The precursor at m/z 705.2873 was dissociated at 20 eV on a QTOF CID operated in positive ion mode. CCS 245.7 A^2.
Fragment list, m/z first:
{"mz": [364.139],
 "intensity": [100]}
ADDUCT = [2M+Na]+
FORMULA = C17H19N5O3
